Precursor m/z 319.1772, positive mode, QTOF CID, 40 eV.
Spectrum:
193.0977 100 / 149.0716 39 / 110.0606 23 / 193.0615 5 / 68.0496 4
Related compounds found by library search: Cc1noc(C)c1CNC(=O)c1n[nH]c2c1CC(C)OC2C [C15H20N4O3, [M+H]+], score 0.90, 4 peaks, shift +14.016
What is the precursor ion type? [M+H]+
Give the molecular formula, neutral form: C16H22N4O3
Calculated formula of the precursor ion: C16H23N4O3+
Fragment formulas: 193.0977 C10H13N2O2+, 149.0716 C8H9N2O+, 110.0606 C6H8NO+
Q: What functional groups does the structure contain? amide, pyrazole
Putative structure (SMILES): o1nc(C)c(CNC(=O)c2nn(C)c3c2CC(C)OC3C)c1C
